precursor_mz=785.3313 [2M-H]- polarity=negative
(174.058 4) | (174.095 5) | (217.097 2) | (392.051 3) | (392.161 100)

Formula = C22H23N3O4
Fragments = 392.161 C22H22N3O4-
Smiles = CC(NC(=O)N(C)C(C)c1cc2ccccc2o1)c1ccc2c(c1)NC(=O)CO2
Name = 3-[1-(1-benzofuran-2-yl)ethyl]-3-methyl-1-[1-(3-oxo-3,4-dihydro-2H-1,4-benzoxazin-6-yl)ethyl]urea
Instrument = Bruker timsTOF Pro 2
Collision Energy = 40 eV
Ccs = 266.5
